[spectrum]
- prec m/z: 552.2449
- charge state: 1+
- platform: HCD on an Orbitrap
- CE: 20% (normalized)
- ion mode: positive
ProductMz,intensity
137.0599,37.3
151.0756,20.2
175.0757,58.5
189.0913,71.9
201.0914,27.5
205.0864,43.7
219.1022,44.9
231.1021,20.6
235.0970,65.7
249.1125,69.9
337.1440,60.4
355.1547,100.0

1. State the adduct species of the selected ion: [M+NH4]+
2. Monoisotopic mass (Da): 534.2101
3. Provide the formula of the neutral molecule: C27H34O11
4. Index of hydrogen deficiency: 11
5. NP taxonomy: Shikimates and Phenylpropanoids > Lignans
6. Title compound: Phillyrin
7. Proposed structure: COc1ccc(C2OCC3C(c4ccc(OC5OC(CO)C(O)C(O)C5O)c(OC)c4)OCC23)cc1OC
8. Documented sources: Forsythia suspensa, Phillyrea latifolia and 9 more
